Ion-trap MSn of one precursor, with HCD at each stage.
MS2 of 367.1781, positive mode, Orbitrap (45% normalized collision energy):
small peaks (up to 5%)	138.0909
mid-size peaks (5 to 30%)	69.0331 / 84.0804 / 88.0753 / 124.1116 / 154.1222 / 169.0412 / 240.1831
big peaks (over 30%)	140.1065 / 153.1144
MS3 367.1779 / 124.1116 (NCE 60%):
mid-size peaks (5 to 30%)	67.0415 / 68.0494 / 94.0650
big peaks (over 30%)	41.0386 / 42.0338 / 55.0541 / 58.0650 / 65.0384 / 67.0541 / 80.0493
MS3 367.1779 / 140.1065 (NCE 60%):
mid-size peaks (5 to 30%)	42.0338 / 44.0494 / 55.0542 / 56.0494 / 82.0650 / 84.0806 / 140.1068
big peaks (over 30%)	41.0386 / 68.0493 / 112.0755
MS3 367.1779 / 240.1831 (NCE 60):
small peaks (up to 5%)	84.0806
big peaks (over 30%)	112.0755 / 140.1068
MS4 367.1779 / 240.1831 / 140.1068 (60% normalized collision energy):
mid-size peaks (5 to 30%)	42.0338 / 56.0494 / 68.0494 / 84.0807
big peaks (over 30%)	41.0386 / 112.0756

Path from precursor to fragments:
C19H28ClN2O3+, minus C11H14ClNO3 gives C8H14N+
C19H28ClN2O3+, minus C11H14ClNO2 gives C8H14NO+
C19H28ClN2O3+, minus C6H4ClO gives C13H24N2O2+, minus C5H10NO gives C8H14NO+
ADDUCT	[M+H]+
FORMULA	C19H27ClN2O3
SMILES	c1cc(OC(C)(C)C(=O)NCC2(N3CCOCC3)CCC2)ccc1Cl
